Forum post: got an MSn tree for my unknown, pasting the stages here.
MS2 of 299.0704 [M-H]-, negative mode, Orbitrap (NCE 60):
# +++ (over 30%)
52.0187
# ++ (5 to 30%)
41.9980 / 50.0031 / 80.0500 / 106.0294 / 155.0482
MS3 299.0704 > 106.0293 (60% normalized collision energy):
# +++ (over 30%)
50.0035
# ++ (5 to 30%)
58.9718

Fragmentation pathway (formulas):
C15H12ClN4O- -(C9H8ClN3)-> C6H4NO-
FORMULA	C15H13ClN4O
SMILES	N#CC1(CC(=O)Nc2ccn(-c3ccccc3Cl)n2)CC1
